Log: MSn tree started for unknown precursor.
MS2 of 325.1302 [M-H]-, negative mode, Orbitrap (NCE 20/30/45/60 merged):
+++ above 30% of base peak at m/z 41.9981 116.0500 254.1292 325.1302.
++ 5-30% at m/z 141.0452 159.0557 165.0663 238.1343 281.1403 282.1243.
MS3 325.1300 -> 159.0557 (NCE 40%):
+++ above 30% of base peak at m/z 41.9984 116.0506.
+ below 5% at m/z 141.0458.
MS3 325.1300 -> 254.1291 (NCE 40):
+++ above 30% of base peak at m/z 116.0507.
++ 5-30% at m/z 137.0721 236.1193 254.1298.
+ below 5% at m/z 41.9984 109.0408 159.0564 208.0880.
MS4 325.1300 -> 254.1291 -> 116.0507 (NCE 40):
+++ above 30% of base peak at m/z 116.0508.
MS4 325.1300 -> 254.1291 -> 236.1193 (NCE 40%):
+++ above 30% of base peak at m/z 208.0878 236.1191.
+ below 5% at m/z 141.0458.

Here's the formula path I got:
C17H17N4O3- -(C8H10N2O2)-> C9H7N2O-
C17H17N4O3- -(C2HNO2)-> C15H16N3O- -(C7H10N2O)-> C8H6N-
C17H17N4O3- -(C2HNO2)-> C15H16N3O- -(H2O)-> C15H14N3-
Q: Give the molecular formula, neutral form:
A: C17H18N4O3
Q: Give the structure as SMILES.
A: O=C1NC(=O)C2(CCCCC2NC(=O)c2cc3ccccc3[nH]2)N1
